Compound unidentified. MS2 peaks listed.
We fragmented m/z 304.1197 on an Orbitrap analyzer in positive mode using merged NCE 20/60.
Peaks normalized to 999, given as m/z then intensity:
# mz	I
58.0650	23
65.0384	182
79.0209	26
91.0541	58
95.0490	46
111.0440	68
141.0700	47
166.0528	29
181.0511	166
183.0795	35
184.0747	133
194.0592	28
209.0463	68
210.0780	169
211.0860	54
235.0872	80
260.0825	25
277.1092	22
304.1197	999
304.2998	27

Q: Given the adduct [M+H]+, what is the neutral mass? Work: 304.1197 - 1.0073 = 303.1124 Da.
Only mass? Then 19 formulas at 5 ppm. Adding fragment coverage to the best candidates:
C9H15ClFN9 +0.4 ppm, 87%
C17H13N5O +1.4 ppm, 93%
C9H14F5N5O +1.9 ppm, 86%
C13H18FNO6 +2.0 ppm, 81%
C14H14FN5O2 -2.4 ppm, 89%
Top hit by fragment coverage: C17H13N5O [+1.4 ppm, RDBE 14]
Going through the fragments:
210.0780 C11H8N5+, loss of C6H6O
209.0463 C11H5N4O+, loss of C6H9N
181.0511 C10H5N4+, loss of C7H9NO
141.0700 C11H9+, loss of C6H5N5O
95.0490 C6H7O+, loss of C11H7N5
65.0384 C5H5+, loss of C12H9N5O
Substructure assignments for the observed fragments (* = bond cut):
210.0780 *c1ccc(-c2[nH]nc3ncnc(N)c23)cc1
209.0463 *Oc1ccc(-c2[nH]nc3ncnc(*)c23)cc1
95.0490 *Oc1ccccc1
Structure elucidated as Nc1ncnc2n[nH]c(-c3ccc(Oc4ccccc4)cc3)c12; its formula is C17H13N5O.
Positional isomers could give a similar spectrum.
